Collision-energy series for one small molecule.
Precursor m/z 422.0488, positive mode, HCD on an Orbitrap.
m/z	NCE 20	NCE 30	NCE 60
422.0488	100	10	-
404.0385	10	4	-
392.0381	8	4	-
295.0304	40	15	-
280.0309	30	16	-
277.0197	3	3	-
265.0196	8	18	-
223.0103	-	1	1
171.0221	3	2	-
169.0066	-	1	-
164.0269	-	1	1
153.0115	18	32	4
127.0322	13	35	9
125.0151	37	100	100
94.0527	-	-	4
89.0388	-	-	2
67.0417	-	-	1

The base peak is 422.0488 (C19H18Cl2N3O2S+) when the collision energy is low and 125.0151 (C7H6Cl+) when it is high.
1. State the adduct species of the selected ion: [M+H]+
2. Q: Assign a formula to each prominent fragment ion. 404.0385 C19H16Cl2N3OS+; 295.0304 C13H12ClN2O2S+; 280.0309 C12H11ClN3OS+; 265.0196 C12H10ClN2OS+; 153.0115 C6H5N2OS+; 127.0322 C5H7N2S+; 125.0151 C7H6Cl+
3. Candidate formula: C19H17Cl2N3O2S
4. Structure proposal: O=C(CSc1ncc(CO)n1Cc1ccc(Cl)cc1)Nc1cccc(Cl)c1
